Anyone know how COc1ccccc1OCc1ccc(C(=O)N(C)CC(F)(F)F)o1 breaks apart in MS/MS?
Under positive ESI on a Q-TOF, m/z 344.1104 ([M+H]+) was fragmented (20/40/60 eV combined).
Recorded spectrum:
220.0584[100]; 192.0638[44]; 344.1097[22]; 90.0349[15]; 140.0324[15]; 115.0547[7]; 231.0656[6]; 79.0179[5]; 81.0334[5]; 160.0521[4]; 203.0708[3]; 163.0368[3]
CCS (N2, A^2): 177.8
